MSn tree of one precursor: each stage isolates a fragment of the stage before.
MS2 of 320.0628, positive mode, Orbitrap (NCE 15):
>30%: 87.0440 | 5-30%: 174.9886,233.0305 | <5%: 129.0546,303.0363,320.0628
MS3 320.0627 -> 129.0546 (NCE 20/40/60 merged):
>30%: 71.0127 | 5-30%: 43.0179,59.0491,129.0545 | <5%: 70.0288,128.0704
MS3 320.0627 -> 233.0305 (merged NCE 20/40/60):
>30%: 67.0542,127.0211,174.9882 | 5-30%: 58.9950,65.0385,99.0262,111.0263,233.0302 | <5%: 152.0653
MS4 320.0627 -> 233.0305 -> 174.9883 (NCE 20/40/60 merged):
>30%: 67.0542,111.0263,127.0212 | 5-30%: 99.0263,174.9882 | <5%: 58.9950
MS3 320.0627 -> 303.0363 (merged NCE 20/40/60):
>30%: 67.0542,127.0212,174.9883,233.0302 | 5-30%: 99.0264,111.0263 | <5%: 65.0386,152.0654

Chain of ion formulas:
C12H18NO5S2+ -(C6H9NO2S2)-> C6H9O3+
C12H18NO5S2+ -(H3N)-> C12H15O5S2+
ADDUCT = [M+H]+
FORMULA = C12H17NO5S2
SMILES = c1c(S(=O)(=O)NC(=O)CC2OCCCO2)sc(C)c1C
